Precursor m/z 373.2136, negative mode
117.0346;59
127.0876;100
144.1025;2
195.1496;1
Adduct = [M-H]-
Formula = C21H30N2O4
Smiles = c1ccccc1CC(=O)N1CCCC(C(=O)NC(CC)(CC)CC(=O)O)C1
Instrument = Bruker timsTOF Pro 2
Collision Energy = 60 eV
Ccs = 189.2
